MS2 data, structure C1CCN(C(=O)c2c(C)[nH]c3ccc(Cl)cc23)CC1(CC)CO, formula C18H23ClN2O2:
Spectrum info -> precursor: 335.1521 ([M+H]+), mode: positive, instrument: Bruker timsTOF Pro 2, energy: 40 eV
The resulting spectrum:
126.128 <0.12> = C8H16N+
144.139 <0.28> = C8H18NO+
164.027 <0.05> = C9H7ClN+
192.022 <1.00> = C10H7ClNO+
CCS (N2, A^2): 179.4
